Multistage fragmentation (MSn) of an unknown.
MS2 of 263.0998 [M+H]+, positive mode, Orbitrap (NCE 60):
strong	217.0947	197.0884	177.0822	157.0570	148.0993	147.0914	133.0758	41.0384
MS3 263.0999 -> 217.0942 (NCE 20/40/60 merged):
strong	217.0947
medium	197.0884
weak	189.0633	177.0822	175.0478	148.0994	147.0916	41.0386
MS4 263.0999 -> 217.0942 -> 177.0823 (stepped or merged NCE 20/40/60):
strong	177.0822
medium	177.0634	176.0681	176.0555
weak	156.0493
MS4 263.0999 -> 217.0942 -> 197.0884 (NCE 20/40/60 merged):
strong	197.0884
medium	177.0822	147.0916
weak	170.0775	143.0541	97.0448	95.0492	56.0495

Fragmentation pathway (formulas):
C11H14F3N2O2+ -(CH2O2)-> C10H12F3N2+ -(F2H2)-> C10H10FN2+
C11H14F3N2O2+ -(CH2O2)-> C10H12F3N2+ -(FH)-> C10H11F2N2+
Neutral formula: C11H13F3N2O2
Proposed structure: C(C)C(C(=O)O)n1nc(C(F)(F)F)c2c1CCC2
